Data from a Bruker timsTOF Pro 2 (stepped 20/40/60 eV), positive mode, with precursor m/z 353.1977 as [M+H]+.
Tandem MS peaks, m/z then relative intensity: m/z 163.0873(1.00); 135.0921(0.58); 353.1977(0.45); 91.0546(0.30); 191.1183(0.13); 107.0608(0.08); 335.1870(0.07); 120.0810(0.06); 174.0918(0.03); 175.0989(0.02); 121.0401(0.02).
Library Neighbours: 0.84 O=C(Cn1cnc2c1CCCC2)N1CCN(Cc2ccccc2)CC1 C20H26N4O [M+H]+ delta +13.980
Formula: C20H24N4O2
Fragments: 191.1183 C11H15N2O+, 163.0873 C9H11N2O+, 135.0921 C8H11N2+, 107.0608 C6H7N2+, 91.0546 C7H7+
Groups: amide, lactam, benzene ring, pyrazole
Smiles: c1(CN2CCC(NC(=O)Cc3n[nH]c4c3CCCC4)C2=O)ccccc1
